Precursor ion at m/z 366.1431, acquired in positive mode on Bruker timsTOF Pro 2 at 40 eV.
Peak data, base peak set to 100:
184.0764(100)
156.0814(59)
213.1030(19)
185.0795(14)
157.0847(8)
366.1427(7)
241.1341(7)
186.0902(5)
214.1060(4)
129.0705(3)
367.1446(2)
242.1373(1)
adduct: [M+H]+
formula: C18H18F3N3O2
groups: amide; benzene ring; pyridine; trifluoromethyl
smiles: Cc1ccc2cc(C(=O)N3CC(CNC(=O)C(F)(F)F)C3)c(C)nc2c1
name: N-{[1-(2,7-dimethylquinoline-3-carbonyl)azetidin-3-yl]methyl}-2,2,2-trifluoroacetamide
